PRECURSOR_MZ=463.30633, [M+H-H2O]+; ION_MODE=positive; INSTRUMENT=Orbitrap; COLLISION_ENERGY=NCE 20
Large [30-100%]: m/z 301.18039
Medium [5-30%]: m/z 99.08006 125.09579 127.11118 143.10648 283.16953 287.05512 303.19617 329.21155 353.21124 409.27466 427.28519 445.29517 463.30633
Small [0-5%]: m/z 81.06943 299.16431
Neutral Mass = 480.3087
Precursor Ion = C27H43O6+
Fragments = 445.29517 C27H41O5+; 427.28519 C27H39O4+; 409.27466 C27H37O3+; 329.21155 C21H29O3+; 303.19617 C19H27O3+; 301.18039 C19H25O3+; 143.10648 C8H15O2+; 99.08006 C6H11O+
Neutral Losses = H2O (water) to 445.29517, H4O2 (two waters) to 427.28519
Formula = C27H44O7
Rdbe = 6
Class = Bile acids, alcohols and derivatives
Np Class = Terpenoids; Steroids; Ecdysteroids
Groups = ketone; alcohol; steroid-type tetracycle
Smiles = CC(C)(O)CCC(O)C(C)(O)C1CCC2(O)C3=CC(=O)C4CC(O)C(O)CC4(C)C3CCC12C
Name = 20-HYDROXYECDYSONE
Reported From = Rhaponticum carthamoides, Ajuga reptans and others
